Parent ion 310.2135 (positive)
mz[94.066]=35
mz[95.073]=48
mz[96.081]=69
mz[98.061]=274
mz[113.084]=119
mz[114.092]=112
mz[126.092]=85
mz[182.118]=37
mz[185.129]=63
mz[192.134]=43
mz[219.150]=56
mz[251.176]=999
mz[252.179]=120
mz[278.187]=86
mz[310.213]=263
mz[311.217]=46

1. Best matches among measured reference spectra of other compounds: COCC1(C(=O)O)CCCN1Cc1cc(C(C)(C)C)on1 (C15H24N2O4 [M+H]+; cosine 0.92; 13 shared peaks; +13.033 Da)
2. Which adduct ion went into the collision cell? [M+H]+
3. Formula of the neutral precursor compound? C16H27N3O3
4. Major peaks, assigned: 251.176 C14H23N2O2+, 113.084 C6H11NO+, 98.061 C5H8NO+
5. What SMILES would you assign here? CNC(=O)C1(COC)CCCN1Cc1cc(C(C)(C)C)on1
6. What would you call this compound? 1-[(5-tert-butyl-1,2-oxazol-3-yl)methyl]-2-(methoxymethyl)-N-methylpyrrolidine-2-carboxamide
7. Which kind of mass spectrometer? Bruker timsTOF Pro 2
8. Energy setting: 20/40/60 eV combined
9. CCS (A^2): 179.3
